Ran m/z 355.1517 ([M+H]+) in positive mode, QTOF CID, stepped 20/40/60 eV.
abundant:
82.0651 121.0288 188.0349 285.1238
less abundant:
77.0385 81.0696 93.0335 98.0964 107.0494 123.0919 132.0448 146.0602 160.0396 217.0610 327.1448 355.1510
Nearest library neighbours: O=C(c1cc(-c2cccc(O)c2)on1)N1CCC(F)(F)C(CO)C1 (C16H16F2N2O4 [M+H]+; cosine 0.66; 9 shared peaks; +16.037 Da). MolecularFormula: C17H18N6O3. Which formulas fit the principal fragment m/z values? 285.1238 C16H17N2O3+, 217.0610 C11H9N2O3+, 188.0349 C10H6NO3+, 160.0396 C9H6NO2+, 132.0448 C8H6NO+, 107.0494 C7H7O+, 93.0335 C6H5O+, 82.0651 C5H8N+. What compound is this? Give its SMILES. c1c(O)cccc1-c1cc(C(=O)N2CCC(Cc3nnn[nH]3)CC2)no1.
